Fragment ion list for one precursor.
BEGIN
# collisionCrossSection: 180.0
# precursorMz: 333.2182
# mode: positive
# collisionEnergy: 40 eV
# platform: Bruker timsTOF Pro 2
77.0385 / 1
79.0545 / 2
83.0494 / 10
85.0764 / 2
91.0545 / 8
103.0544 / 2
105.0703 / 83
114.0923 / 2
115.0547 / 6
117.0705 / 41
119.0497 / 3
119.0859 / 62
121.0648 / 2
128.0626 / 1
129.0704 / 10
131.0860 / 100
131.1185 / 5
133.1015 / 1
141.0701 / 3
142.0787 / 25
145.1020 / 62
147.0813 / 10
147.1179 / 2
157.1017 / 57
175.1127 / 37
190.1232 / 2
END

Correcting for [M+H]+, the parent compound comes out at 333.2182 - 1.0073 = 332.2109 Da.
Of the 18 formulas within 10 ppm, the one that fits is C19H28N2O3 (+2.8 ppm, RDBE 7).
Consistent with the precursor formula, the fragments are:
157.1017 C12H13+, loss of C7H16N2O3
145.1020 C11H13+, loss of C8H16N2O3
131.0860 C10H11+, loss of C9H18N2O3
119.0859 C9H11+, loss of C10H18N2O3
105.0703 C8H9+, loss of C11H20N2O3
ID: Cc1ccccc1C1(C(=O)N2CCNC(CCO)C2)CCOCC1  FORMULA: C19H28N2O3
